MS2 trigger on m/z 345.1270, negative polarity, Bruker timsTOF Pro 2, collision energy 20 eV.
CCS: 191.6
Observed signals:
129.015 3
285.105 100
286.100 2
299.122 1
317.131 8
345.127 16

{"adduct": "[M+CH3COO]-", "formula": "C13H16F2N2O3", "groups": "amide; methoxy; secondary amine; benzene ring; morpholine; aryl fluoride", "smiles": "COc1c(F)ccc(F)c1C(=O)NCC1CNCCO1"}
